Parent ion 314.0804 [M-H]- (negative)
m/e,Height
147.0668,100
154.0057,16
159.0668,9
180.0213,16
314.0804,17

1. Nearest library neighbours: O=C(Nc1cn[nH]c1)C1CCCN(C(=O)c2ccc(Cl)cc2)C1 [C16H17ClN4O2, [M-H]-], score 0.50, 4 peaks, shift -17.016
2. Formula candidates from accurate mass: C12H20ClF2NO2S (+1.7 ppm), C15H14ClN5O (-3.2 ppm), C8H13F4N7S (-4.0 ppm), C11H23FNO2PS2 (-4.8 ppm); 28 CHNOPSFCl formulas within 5 ppm
3. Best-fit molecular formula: C15H14ClN5O
4. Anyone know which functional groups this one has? amide, benzene ring, pyrimidine, aryl chloride
5. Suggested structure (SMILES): C(CCNC(=O)c1cccc(Cl)c1)c1cnc2ncnn2c1
6. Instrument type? Orbitrap ID-X
7. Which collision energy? NCE 20%
